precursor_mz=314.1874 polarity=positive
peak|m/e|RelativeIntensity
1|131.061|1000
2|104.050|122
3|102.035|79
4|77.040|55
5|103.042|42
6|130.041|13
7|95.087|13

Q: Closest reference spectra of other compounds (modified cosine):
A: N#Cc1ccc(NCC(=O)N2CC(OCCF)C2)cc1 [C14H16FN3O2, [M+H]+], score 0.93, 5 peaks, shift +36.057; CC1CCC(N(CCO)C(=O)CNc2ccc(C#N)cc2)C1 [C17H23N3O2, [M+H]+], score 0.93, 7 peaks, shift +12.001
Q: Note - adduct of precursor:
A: [M+H-H2O]+
Q: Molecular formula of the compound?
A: C18H25N3O3
Q: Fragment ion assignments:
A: 131.061 C8H7N2+, 104.050 C7H6N+, 103.042 C7H5N+, 102.035 C7H4N+, 77.040 C6H5+
Q: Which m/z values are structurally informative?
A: 77.040 = phenyl
Q: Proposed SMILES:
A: CC(C)(CNC(=O)CNc1ccc(C#N)cc1)C1(O)CCOCC1
Q: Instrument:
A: Bruker timsTOF Pro 2
Q: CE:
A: 60 eV
Q: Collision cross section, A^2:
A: 186.8
